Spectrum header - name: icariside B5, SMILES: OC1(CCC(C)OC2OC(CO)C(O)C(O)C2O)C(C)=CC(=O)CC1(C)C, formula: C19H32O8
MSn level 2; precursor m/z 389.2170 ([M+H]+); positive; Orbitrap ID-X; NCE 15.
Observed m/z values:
125.096 [4]
149.096 [7]
191.143 [13]
209.154 [100]
227.165 [24]
